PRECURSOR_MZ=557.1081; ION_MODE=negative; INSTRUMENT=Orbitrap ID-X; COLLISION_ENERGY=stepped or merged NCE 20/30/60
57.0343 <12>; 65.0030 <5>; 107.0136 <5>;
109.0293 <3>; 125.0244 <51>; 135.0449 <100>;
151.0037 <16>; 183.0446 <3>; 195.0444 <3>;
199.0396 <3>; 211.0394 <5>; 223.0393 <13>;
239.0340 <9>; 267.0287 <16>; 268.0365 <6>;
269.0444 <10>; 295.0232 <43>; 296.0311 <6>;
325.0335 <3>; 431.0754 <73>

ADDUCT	[M-H]-
CANDIDATE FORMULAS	C30H22O11 (-1.5 ppm), C26H18F4N4O6 (-1.6 ppm), C16H27F4N4O9PS (-3.4 ppm), C23H28ClFN4O5S2 (-3.6 ppm); 393 CHNOPSFCl formulas within 5 ppm
FORMULA	C30H22O11
PRECURSOR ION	C30H21O11-
FRAGMENTS	431.0754 C24H15O8-, 295.0232 C16H7O6-, 267.0287 C15H7O5-, 135.0449 C8H7O2-, 125.0244 C6H5O3-
SMILES	Oc1cc(O)c2c(c1)OC(c1ccc(O)c(O)c1)C(c1c(O)cc(O)c3c1OC(c1ccc(O)cc1)CC3=O)C2=O
